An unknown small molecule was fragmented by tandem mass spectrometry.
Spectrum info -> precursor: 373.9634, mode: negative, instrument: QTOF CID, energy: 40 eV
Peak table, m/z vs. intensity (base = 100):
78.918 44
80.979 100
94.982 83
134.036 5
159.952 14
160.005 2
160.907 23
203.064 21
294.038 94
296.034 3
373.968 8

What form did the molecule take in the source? [M-H]-. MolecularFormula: C12H14BrN3O2S2. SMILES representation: O=S(=O)(NCC1CCn2ccnc2C1)c1ccc(Br)s1. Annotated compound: 5-bromo-N-({5H,6H,7H,8H-imidazo[1,2-a]pyridin-7-yl}methyl)thiophene-2-sulfonamide.
